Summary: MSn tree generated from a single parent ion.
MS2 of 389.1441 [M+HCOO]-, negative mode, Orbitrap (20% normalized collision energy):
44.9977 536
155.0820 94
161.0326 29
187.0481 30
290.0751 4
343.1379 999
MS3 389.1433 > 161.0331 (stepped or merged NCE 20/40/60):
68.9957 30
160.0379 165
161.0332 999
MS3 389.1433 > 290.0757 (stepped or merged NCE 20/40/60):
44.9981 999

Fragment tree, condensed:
C16H20F3N4O4- -(C10H16N2O4)-> C6H4F3N2-
Formula: C15H19F3N4O2
Smiles: CC(C)CNC(=O)N1CCN(c2ccnc(C(F)(F)F)c2)C(=O)C1
